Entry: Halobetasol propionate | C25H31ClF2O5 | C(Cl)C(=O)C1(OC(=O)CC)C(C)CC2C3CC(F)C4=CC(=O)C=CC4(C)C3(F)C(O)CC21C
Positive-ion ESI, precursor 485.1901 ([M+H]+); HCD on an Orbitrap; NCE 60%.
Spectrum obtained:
91.0540 23 C7H7+
121.0647 100 C8H9O+
133.1012 20 C10H13+
135.0804 18 C9H11O+
145.0650 18 C10H9O+
159.0807 19 C11H11O+
171.0806 23
261.1283 24 C16H18FO2+
